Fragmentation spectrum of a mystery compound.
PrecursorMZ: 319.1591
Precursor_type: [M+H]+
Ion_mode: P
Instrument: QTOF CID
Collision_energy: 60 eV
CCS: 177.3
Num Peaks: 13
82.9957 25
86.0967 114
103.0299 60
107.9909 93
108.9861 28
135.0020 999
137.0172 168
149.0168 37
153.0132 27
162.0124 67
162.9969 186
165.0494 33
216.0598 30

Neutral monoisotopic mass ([M+H]+): 319.1591 - 1.0073 = 318.1518 Da
Candidate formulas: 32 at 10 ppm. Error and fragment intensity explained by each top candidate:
C16H22N4OS +1.2 ppm, 100%
C15H24ClFN2O2 +2.5 ppm, 89%
C14H24FN2O3P +3.0 ppm, 90%
C9H19FN10S +6.1 ppm, 85%
best_formula=C16H22N4OS ppm_error=+1.2 rdbe=8
Annotated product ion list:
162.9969 C7H3N2OS+, loss of C9H20N2
162.0124 C7H4N3S+, loss of C9H19NO
137.0172 C6H5N2S+, loss of C10H18N2O
135.0020 C6H3N2S+, loss of C10H20N2O
86.0967 C5H12N+, loss of C11H11N3OS
Cleavage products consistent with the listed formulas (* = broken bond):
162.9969 *C(=O)c1nc2cccnc2s1
137.0172 *c1nc2cccnc2s1
135.0020 *c1nc2cccnc2s1
86.0967 *N1CCCCC1
The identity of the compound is CC(C)(CNC(=O)c1nc2cccnc2s1)N1CCCCC1, formula C16H22N4OS.
